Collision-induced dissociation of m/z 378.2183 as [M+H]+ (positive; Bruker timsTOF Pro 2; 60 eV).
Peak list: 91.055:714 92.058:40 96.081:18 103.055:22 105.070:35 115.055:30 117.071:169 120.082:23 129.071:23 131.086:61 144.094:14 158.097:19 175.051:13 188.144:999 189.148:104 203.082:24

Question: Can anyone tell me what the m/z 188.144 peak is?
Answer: C13H18N+
Question: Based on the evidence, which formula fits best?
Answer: C23H27N3O2
Question: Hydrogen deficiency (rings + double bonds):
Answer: 12
Question: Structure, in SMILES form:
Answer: CCn1c(CN2CCC(C)(c3ccccc3)CC2)nc2cc(C(=O)O)ccc21
